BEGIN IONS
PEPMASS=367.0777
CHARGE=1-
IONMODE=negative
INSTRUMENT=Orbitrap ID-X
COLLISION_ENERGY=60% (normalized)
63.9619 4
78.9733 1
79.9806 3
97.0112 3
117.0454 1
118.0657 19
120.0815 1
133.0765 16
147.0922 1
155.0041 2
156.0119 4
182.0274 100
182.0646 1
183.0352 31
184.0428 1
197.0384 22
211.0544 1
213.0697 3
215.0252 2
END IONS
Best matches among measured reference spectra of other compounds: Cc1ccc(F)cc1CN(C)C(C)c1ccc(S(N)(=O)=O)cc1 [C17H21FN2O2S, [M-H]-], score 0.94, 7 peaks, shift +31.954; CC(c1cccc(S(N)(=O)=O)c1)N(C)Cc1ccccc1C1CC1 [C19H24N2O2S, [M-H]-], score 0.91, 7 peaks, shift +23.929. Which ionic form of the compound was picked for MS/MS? [M-H]-. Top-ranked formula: C16H20N2O4S2. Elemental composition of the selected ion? C16H19N2O4S2-. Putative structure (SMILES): Cc1sc(C(=O)O)cc1CN(C)C(C)c1ccc(S(N)(=O)=O)cc1.
